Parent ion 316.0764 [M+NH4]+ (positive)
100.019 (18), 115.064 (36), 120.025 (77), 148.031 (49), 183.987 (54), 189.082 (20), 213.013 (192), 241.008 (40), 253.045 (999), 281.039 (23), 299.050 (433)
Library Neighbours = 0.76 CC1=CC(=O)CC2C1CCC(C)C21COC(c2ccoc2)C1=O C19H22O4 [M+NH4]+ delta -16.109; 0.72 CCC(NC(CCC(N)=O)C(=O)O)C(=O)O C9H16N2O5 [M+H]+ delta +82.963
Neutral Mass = 298.0424
Candidate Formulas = C12H11FN2O4S (+0.7 ppm), C6H13F3N2O6S (-6.9 ppm), C9H13Cl2FN4O2 (+8.8 ppm), C8H13ClFN4O3P (+9.4 ppm); 69 CHNOPSFCl formulas within 10 ppm
Formula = C12H11FN2O4S
Smiles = C=CCN(CC(=O)O)S(=O)(=O)c1cccc(F)c1C#N
Instrument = Bruker timsTOF Pro 2
Collision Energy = stepped 20/40/60 eV
Ccs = 234.7
